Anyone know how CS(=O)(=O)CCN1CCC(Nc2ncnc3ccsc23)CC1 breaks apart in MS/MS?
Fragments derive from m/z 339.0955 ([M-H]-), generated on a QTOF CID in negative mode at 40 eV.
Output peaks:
HIGH (above 30% of base peak)	233.088 [C11H13N4S-]
MID (5-30%)	150.012 [C6H4N3S-]	202.045 [C10H8N3S-]	245.087 [C12H13N4S-]
LOW (below 5%)	234.096	176.028 [C8H6N3S-]
